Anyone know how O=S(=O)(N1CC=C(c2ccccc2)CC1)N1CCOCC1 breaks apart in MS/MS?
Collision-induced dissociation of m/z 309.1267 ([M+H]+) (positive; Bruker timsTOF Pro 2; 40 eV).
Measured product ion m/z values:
small peaks, 0-5%:
127.0547 [C10H7+]	115.0544 [C9H7+]	103.0547 [C8H7+]	141.0690	143.0749	130.0654 [C9H8N+]	116.0603 [C9H8+]
mid-size peaks, 5-30%:
158.0970 [C11H12N+]	128.0625 [C10H8+]	143.0857 [C11H11+]	150.0224 [C4H8NO3S+]	179.0485 [C5H11N2O3S+]	129.0696 [C10H9+]	93.9961 [CH4NO2S+]	91.0549	131.0863 [C10H11+]
big peaks, 30-100%:
84.0448 [C4H6NO+]	86.0605 [C4H8NO+]
Collision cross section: 169.8
